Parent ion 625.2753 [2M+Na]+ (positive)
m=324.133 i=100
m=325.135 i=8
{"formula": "C16H19N3O3", "precursor_ion": "C32H38N6NaO6+", "instrument": "Bruker timsTOF Pro 2", "collision_energy": "20 eV", "ccs": "257.1"}
